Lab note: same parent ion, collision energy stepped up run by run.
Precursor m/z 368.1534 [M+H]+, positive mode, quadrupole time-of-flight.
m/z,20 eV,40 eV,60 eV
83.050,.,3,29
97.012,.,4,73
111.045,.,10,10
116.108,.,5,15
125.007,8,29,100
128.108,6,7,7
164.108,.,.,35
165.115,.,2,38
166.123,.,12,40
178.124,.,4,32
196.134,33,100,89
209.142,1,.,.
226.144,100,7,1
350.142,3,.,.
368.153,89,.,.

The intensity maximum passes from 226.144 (C12H20NO3+) at low energy to 125.007 (C6H5OS+) at high energy.
fragments	226.144 C12H20NO3+; 196.134 C11H18NO2+; 178.124 C11H16NO+; 166.123 C10H16NO+; 165.115 C10H15NO+; 164.108 C10H14NO+; 125.007 C6H5OS+; 116.108 C6H14NO+
formula	C18H25NO5S
smiles	O=C(N1CCCC(CO)C1)C1(S(=O)(=O)c2ccccc2)CCOCC1
